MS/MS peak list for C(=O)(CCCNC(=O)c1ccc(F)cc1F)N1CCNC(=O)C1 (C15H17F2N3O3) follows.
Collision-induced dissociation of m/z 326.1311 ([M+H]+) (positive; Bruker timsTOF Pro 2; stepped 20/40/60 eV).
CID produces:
99.056[87]
101.071[58]
112.076[21]
113.020[163]
141.015[999]
169.098[212]
226.068[131]
326.132[118]
